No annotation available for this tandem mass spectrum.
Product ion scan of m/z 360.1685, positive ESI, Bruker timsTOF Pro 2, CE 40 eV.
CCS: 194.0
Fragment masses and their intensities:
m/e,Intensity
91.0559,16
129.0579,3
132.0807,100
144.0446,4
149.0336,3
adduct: [M+Na]+
precursor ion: C20H23N3NaO2+
fragments: 144.0446 C9H6NO+; 132.0807 C9H10N+; 129.0579 C9H7N+; 91.0559 C7H7+
formula: C20H23N3O2
groups: methoxy; aniline nitrogen; benzene ring
smiles: Cc1ccc(-c2nnc(C(C)Nc3ccccc3COC)o2)cc1C
name: N-{1-[5-(3,4-dimethylphenyl)-1,3,4-oxadiazol-2-yl]ethyl}-2-(methoxymethyl)aniline
